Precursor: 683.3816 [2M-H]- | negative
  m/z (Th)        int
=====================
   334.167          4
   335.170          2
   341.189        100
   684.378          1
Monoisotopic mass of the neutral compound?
342.1943
What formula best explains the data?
C20H26N2O3
MS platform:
Bruker timsTOF Pro 2
Energy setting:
20 eV
CCS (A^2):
252.2
